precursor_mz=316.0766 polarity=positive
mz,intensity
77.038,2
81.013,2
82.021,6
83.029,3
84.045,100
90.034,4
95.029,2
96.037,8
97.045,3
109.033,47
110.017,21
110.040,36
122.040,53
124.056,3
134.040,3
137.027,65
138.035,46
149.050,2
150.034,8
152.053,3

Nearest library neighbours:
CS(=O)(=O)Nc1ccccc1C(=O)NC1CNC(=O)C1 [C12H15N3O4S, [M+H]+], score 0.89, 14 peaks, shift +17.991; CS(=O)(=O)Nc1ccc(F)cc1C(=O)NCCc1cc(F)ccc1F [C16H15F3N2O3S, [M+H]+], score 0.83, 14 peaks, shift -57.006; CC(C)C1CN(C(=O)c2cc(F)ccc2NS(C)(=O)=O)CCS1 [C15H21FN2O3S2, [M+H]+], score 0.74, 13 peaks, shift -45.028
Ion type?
[M+H]+
Elemental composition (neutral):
C12H14FN3O4S
How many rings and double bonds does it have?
7
Molecular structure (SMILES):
CS(=O)(=O)Nc1ccc(F)cc1C(=O)NC1CNC(=O)C1
Instrument:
Bruker timsTOF Pro 2
Which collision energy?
60 eV
Collision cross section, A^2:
158.8
